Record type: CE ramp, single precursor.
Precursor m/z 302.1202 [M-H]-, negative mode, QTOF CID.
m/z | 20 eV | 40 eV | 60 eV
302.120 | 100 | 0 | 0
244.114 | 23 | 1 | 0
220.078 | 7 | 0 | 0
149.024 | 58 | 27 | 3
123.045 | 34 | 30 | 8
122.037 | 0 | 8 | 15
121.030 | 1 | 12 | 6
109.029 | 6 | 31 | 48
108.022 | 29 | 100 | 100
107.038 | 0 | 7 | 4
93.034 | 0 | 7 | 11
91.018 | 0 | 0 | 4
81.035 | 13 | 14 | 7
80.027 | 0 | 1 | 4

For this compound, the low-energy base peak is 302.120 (C17H17FNO3-) and the high-energy base peak is 108.022 (C6H4O2-).
- List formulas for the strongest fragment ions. 149.024 C8H5O3-, 123.045 C7H7O2-, 122.037 C7H6O2-, 108.022 C6H4O2-, 93.034 C6H5O-, 81.035 C5H5O-
- What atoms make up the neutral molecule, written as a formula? C17H18FNO3
- Structure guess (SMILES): O=C(COc1ccccc1O)NCCCc1cccc(F)c1
- Annotated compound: N-[3-(3-fluorophenyl)propyl]-2-(2-hydroxyphenoxy)acetamide
